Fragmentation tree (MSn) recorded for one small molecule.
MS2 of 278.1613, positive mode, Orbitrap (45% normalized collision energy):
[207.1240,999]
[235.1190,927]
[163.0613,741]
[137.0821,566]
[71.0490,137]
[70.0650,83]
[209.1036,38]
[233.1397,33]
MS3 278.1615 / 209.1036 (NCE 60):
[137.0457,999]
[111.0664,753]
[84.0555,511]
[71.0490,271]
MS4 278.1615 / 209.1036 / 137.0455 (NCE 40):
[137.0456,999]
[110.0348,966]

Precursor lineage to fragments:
C13H20N5O2+, minus C4H7N gives C9H13N4O2+, minus C4H8O gives C5H5N4O+
1. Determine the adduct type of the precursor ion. [M+H]+
2. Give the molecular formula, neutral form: C13H19N5O2
3. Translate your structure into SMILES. O=C(Nc1cnc(N2CCNCC2)nc1)C1CCCO1
